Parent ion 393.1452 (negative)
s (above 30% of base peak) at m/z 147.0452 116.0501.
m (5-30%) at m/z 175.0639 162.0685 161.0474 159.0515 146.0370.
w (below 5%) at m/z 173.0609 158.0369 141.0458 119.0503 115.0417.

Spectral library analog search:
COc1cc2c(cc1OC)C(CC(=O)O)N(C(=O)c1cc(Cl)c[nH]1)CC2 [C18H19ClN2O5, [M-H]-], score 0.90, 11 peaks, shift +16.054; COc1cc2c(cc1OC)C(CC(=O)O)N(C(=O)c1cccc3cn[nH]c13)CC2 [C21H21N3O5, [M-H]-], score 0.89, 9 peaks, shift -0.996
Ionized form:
[M-H]-
State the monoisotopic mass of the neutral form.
394.1529
Assigned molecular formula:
C22H22N2O5
What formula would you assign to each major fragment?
147.0452 C9H7O2-; 146.0370 C9H6O2-; 116.0501 C8H6N-
Annotation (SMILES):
COc1cc2c(cc1OC)C(CC(=O)O)N(C(=O)c1cc3ccccc3[nH]1)CC2
So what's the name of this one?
2-[2-(1H-indole-2-carbonyl)-6,7-dimethoxy-1,2,3,4-tetrahydroisoquinolin-1-yl]acetic acid
MS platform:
Bruker timsTOF Pro 2
CE:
60 eV
Collision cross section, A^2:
197.3
